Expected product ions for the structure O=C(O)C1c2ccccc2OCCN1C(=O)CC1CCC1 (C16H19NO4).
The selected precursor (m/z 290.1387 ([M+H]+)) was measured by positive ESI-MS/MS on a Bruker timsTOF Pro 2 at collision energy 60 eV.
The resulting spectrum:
# ≤ 5 %
107.0497 [C7H7O+], 112.0769 [C6H10NO+], 118.0663 [C8H8N+], 130.0660 [C9H8N+], 146.0608 [C9H8NO+]
# 5–30 %
77.0398 [C6H5+], 91.0551 [C7H7+], 93.0711 [C7H9+], 103.0550 [C8H7+], 120.0450 [C7H6NO+], 120.0814 [C8H10N+], 121.0658 [C8H9O+], 131.0501 [C9H7O+], 133.0536 [C8H7NO+]
# > 30 %
148.0768 [C9H10NO+]
CCS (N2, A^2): 165.6
